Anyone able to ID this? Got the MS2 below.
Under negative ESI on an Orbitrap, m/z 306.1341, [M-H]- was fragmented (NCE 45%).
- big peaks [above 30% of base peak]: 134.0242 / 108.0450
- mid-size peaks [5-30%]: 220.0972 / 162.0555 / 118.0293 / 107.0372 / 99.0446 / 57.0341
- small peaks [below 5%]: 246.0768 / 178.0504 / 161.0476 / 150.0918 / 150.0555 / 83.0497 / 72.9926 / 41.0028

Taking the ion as [M-H]-, the neutral mass is 306.1341 + 1.0073 = 307.1414 Da.
Within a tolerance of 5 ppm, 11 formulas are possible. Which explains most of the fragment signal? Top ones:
C14H23F2NO2S -1.2 ppm, 54%
C10H22N5O4P +1.4 ppm, 54%
C16H21NO5 -1.9 ppm, 100%
C9H18FN7O4 +3.1 ppm, 54%
C9H21N7O3S -4.2 ppm, 54%
Highest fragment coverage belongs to C16H21NO5, which deviates by -1.9 ppm and has RDBE 7.
Sub-formulas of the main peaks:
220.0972 C12H14NO3-, loss of C4H6O2
162.0555 C9H8NO2-, loss of C7H12O3
134.0242 C7H4NO2-, loss of C9H16O3
118.0293 C7H4NO-, loss of C9H16O4
108.0450 C6H6NO-, loss of C10H14O4
107.0372 C6H5NO-, loss of C10H15O4
57.0341 C3H5O-, loss of C13H15NO4
It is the C16H21NO5 compound drawn as C(=O)(Nc1ccccc1OCCC)C1CC(C)C(C(=O)O)O1.
